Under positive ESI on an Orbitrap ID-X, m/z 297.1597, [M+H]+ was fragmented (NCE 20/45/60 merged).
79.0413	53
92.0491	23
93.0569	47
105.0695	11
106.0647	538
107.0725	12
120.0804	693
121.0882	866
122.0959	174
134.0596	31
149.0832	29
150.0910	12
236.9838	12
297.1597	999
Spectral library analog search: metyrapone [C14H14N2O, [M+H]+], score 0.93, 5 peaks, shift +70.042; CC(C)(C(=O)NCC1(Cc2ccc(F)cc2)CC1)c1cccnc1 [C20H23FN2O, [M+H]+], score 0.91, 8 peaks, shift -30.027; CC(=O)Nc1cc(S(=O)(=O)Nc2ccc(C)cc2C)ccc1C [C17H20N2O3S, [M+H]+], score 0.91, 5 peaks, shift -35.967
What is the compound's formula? C18H20N2O2
Looking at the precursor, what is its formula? C18H21N2O2+
Connectivity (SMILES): COc1ccc2c(c1)CCN2C(=O)C(C)(C)c1cccnc1
